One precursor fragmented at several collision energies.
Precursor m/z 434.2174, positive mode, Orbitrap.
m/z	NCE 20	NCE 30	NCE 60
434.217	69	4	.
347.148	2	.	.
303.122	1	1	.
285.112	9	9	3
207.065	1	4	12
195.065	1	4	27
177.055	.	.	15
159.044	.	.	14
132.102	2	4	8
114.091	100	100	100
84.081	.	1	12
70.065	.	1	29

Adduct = [M+H]+
Fragments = 207.065 C11H11O4+, 195.065 C10H11O4+, 177.055 C10H9O3+, 159.044 C10H7O2+, 114.091 C6H12NO+, 84.081 C5H10N+, 70.065 C4H8N+
Formula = C23H31NO7
Smiles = COc1c(C)c2c(c(O)c1CC=C(C)CCC(=O)OCCN1CCOCC1)C(=O)OC2
Name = mycophenolate mofetil
